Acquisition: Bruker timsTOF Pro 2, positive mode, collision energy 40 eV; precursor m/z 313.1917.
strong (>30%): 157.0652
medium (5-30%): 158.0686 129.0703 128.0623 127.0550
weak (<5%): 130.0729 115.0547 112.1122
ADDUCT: [M+H]+
FORMULA: C19H24N2O2
SMILES: CC1CCN(CC(=O)NC(c2ccccc2)c2ccco2)CC1
